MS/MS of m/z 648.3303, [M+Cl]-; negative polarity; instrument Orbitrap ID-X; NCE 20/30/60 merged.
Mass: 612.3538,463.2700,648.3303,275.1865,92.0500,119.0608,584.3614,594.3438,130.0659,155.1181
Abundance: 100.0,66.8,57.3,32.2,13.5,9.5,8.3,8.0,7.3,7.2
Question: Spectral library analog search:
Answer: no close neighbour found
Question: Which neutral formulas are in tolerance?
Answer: C35H51NO8 (-0.9 ppm), C36H47N5O4 (-3.1 ppm), C29H52F4N3O4P (-3.7 ppm); 123 CHNOPSFCl formulas within 5 ppm
Question: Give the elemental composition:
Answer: C36H47N5O4
Question: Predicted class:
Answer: Organic acids and derivatives > Carboxylic acids and derivatives > Amino acids, peptides, and analogues
Question: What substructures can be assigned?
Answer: amide, alcohol, tertiary amine, benzene ring, pyridine, piperazine
Question: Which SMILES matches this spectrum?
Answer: C1(O)Cc2ccccc2C1NC(=O)C(Cc1ccccc1)CC(O)CN1CCN(Cc2cccnc2)CC1C(=O)NC(C)(C)C
Question: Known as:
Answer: indinavir
